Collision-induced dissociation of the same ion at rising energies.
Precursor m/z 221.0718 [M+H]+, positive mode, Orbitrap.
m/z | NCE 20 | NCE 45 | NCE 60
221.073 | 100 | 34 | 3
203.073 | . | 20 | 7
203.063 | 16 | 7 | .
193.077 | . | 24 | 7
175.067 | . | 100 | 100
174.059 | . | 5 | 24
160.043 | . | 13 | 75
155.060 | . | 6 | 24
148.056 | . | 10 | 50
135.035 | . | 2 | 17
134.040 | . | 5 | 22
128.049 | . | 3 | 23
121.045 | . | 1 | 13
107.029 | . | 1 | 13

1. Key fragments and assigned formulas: 193.077 C10H10FN2O+, 175.067 C10H8FN2+, 174.059 C10H7FN2+, 160.043 C9H5FN2+, 155.060 C10H7N2+
2. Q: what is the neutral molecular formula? C11H9FN2O2
3. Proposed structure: Cc1nc2cc(F)cc(C(=O)O)c2nc1C
